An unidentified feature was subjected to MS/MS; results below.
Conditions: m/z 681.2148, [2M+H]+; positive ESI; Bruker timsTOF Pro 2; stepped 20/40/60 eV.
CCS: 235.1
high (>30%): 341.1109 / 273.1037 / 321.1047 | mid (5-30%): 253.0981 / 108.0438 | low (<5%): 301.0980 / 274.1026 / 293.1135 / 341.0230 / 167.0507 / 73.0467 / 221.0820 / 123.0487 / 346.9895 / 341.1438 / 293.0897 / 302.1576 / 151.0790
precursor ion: C32H31F6N4O6+
fragments: 341.1109 C16H16F3N2O3+, 321.1047 C16H15F2N2O3+, 273.1037 C15H14FN2O2+, 108.0438 C6H6NO+
formula: C16H15F3N2O3
smiles: CC(Oc1ccccc1C(F)(F)F)C(=O)NCc1ccnc(O)c1
name: N-[(2-hydroxypyridin-4-yl)methyl]-2-[2-(trifluoromethyl)phenoxy]propanamide
